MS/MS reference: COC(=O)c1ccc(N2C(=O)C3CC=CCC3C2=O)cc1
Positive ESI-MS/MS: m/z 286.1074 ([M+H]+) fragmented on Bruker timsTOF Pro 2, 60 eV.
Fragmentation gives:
strong (>30%): 77.0393 79.0552
medium (5-30%): 75.0237 81.0709 90.0346 91.0546 103.0179 116.0499 119.0131 120.0211 122.0609 170.0610
